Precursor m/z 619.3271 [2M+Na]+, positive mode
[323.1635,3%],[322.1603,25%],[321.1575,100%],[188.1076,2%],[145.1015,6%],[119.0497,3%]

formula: C18H22N2O2
smiles: c1(C2CCCN2C(=O)c2cc(C(C)C)on2)cccc(C)c1
instrument: Bruker timsTOF Pro 2
collision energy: 20/40/60 eV combined
ccs: 258.4
